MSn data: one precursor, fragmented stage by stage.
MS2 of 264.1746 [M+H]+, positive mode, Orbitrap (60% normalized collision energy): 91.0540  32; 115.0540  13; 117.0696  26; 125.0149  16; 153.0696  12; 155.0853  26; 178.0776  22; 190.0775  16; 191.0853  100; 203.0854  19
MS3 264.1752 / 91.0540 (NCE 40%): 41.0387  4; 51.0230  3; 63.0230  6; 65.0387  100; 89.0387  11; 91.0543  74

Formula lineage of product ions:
C19H22N+, minus C12H15N gives C7H7+
- Formula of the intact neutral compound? C19H21N
- How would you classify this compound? Benzenoids / Dibenzocycloheptenes
- What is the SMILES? CNCCCC1c2ccccc2C=Cc2ccccc21
- Known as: protriptyline
